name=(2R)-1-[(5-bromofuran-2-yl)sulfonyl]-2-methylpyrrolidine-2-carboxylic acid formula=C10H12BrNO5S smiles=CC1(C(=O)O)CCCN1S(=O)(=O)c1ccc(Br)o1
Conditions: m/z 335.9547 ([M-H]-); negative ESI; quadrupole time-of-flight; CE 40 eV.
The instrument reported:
peak 65.0035 I=0.02
peak 78.9193 I=1.00
peak 144.9292 I=0.18
peak 188.0361 I=0.02
peak 208.8922 I=0.24
CCS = 225.7
